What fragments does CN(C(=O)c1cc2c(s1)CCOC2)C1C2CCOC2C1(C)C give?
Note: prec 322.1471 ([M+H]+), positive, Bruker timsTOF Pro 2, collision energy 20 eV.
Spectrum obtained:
322.1472 [87](C17H24NO3S+)  250.0889 [3](C13H16NO2S+)  198.0590 [31](C9H12NO2S+)  167.0166 [21](C8H7O2S+)  138.1281 [6](C9H16N+)  125.0969 [100](C8H13O+)  107.0862 [4](C8H11+)  97.0651 [2](C6H9O+)
